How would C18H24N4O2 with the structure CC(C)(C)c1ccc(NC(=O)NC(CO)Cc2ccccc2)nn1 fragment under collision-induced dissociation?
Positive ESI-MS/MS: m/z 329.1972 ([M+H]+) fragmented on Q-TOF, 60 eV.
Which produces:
strong (>30%): 122.072 136.088 137.095 152.119
medium (5-30%): 91.055 96.057 109.064 148.052 163.075 178.098
weak (<5%): 117.070 162.067
Collision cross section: 186.0
